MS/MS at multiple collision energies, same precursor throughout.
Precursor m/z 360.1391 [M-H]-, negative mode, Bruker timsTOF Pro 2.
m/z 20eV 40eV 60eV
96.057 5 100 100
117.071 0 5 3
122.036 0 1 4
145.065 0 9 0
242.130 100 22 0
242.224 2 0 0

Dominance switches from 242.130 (C14H16N3O-) to 96.057 (C4H6N3-) across the collision energy range.
{"formula": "C18H23N3O3S", "smiles": "Cc1cccc(CCC(=O)Nc2cc(C)nn2C2CCS(=O)(=O)C2)c1", "name": "N-[1-(1,1-dioxo-1lambda6-thiolan-3-yl)-3-methyl-1H-pyrazol-5-yl]-3-(3-methylphenyl)propanamide"}
